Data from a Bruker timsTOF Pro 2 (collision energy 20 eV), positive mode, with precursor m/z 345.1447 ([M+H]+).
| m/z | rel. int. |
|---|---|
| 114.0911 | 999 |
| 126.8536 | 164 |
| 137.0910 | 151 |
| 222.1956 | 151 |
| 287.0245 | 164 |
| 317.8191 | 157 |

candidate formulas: C18H20N2O5 (+0.6 ppm), C12H21N6O4P (+3.6 ppm), C20H22FO2P (+9.5 ppm); 72 CHNOPSFCl formulas within 10 ppm
formula: C18H20N2O5
rdbe: 10
name: 3-[1-(1-oxo-1,2-dihydroisoquinolin-3-yl)-N-[(oxolan-2-yl)methyl]formamido]propanoic acid
smiles: O=C(O)CCN(CC1CCCO1)C(=O)c1cc2ccccc2c(=O)[nH]1
